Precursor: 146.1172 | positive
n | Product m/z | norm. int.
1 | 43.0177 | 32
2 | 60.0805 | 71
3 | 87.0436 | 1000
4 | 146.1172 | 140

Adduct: [M]+
Formula: C7H16NO2+
Precursor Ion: C7H16NO2+
Np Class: Fatty acids / Fatty esters / Wax monoesters
Groups: ester, quaternary ammonium
Smiles: CC(=O)OCC[N+](C)(C)C
Name: acetylcholine
Reported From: Homo sapiens
Instrument: Orbitrap ID-X
Collision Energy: 20% (normalized)
